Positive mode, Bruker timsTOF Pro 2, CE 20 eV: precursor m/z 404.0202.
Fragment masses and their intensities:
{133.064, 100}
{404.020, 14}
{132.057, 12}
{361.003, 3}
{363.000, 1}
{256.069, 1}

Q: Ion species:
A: [M+H]+
Q: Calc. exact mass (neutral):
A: 403.0118
Q: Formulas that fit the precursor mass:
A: C14H9ClF3N5O2S (+2.9 ppm), C10H8F3N3O11 (+4.5 ppm), C11H16Cl2FN5O2S2 (+5.6 ppm), C16H8F2N5O2PS (+6.2 ppm), C8H14ClF4N5O3S2 (-8.3 ppm); 224 CHNOPSFCl formulas within 10 ppm
Q: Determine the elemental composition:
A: C14H9ClF3N5O2S
Q: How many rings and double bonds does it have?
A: 11
Q: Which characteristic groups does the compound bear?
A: aniline nitrogen; sulfonamide; benzene ring; trifluoromethyl; aryl chloride
Q: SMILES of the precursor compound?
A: O=S(=O)(Nc1ccccc1-n1cnnn1)c1cc(C(F)(F)F)ccc1Cl
